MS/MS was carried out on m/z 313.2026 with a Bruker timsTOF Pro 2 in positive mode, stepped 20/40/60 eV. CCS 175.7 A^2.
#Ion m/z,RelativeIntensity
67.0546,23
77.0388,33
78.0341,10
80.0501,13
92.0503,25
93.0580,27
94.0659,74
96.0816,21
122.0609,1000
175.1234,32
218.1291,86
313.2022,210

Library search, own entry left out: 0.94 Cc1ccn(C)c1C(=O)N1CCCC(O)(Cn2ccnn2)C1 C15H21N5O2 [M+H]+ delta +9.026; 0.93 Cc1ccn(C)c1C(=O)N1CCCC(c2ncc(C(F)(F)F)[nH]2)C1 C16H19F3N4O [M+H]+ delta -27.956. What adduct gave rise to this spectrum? [M+H]+. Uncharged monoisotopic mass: 312.1950. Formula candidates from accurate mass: C18H24N4O (+1.0 ppm), C18H32S2 (+2.5 ppm), C13H30FN2O3P (-8.0 ppm), C11H29N4O4P (+8.6 ppm); 21 CHNOPSFCl formulas within 10 ppm. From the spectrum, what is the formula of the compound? C18H24N4O. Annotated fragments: 218.1291 C12H16N3O+; 175.1234 C11H15N2+; 122.0609 C7H8NO+; 94.0659 C6H8N+; 77.0388 C6H5+. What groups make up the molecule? amide, tertiary amine, pyridine, piperidine. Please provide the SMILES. Cc1ccn(C)c1C(=O)NC1CCN(Cc2ccncc2)CC1.
